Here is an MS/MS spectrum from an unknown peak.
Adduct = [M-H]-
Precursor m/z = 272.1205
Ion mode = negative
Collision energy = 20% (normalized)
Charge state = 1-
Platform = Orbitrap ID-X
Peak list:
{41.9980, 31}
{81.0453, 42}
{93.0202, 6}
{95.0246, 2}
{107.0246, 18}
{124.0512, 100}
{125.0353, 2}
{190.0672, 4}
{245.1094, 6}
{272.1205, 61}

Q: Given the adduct [M-H]-, what is the neutral mass? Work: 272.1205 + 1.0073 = 273.1278 Da.
Even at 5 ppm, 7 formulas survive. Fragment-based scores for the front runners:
C15H16FN3O +0.1 ppm, 96%
C7H20FN5O3S +2.5 ppm, 19%
C12H17F2N3O2 -4.1 ppm, 95%
C18H15N3 +4.3 ppm, 23%
C10H16F5N3 +4.9 ppm, 20%
Most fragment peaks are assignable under C15H16FN3O, so it is kept (+0.1 ppm, RDBE 9).
Assigned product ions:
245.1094 C14H14FN2O-, loss of hydrogen cyanide (CHN)
190.0672 C11H9FNO-, loss of C4H6N2
124.0512 C5H6N3O-, loss of C10H9F
107.0246 C5H3N2O-, loss of C10H12FN
81.0453 C4H5N2-, loss of C11H10FNO
41.9980 CNO-, loss of C14H15FN2; cyanate
Assigned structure CC1(c2ccc(F)cc2)CC1NC(=O)Cc1ccn[nH]1; molecular formula C15H16FN3O.
